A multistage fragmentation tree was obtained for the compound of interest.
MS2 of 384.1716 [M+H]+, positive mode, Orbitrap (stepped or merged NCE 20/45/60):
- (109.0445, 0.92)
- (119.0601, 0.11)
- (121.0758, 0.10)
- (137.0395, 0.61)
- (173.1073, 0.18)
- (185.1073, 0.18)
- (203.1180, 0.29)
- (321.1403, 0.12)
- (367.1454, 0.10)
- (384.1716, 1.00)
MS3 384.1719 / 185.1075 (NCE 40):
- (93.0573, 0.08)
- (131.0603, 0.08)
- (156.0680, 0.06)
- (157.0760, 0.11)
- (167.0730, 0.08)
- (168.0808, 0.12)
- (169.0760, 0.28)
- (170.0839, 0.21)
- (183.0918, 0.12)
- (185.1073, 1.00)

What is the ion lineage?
C21H23FN3O3+, minus C9H10FNO3 gives C12H13N2+
What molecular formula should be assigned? C21H22FN3O3. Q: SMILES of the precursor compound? NC(=O)C1CCN(c2ccccc2NC(=O)C2Cc3cc(F)ccc3O2)CC1.
